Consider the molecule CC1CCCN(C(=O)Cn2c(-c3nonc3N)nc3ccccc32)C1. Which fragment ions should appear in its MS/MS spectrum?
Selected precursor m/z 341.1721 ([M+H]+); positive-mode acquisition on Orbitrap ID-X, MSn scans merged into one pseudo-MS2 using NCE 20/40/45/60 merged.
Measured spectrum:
341.1717;100
98.0962;61
112.1118;26
140.1068;16
283.1556;12
144.0554;8
184.0743;8
299.1506;7
172.0630;5
56.0493;4
70.0649;4
157.0632;4
69.0696;3
212.0692;2
202.0611;2
55.0541;2
